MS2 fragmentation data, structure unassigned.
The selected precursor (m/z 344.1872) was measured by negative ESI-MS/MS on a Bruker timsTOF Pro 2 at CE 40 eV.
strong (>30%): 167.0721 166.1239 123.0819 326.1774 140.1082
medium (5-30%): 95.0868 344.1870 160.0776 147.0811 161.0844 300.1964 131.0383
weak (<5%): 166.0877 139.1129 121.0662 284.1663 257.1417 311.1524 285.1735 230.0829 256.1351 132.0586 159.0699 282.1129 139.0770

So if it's [M-H]-, the molecule itself is 344.1872 + 1.0073 = 345.1945 Da.
Accurate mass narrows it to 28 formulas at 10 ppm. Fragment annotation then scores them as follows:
C13H27N7O2S -0.6 ppm, 99%
C20H27NO4 +1.4 ppm, 99%
C14H28N5O3P +4.3 ppm, 99%
Tied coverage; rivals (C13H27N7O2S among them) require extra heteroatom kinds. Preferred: C20H27NO4, +1.4 ppm, RDBE 8.
Subformula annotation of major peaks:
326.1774 C20H24NO3-, loss of water (H2O)
167.0721 C9H11O3-, loss of C11H15NO
166.1239 C10H16NO-, loss of C10H10O3
161.0844 C10H11NO-, loss of C10H15O3
160.0776 C10H10NO-, loss of C10H16O3
147.0811 C10H11O-, loss of C10H15NO3
140.1082 C8H14NO-, loss of C12H12O3
123.0819 C8H11O-, loss of C12H15NO3
95.0868 C7H11-, loss of C13H15NO4
The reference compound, COc1ccc2c(c1)N(C(=O)CC1(C(=O)O)CCCCC1)CCCC2, has the formula C20H27NO4.
Some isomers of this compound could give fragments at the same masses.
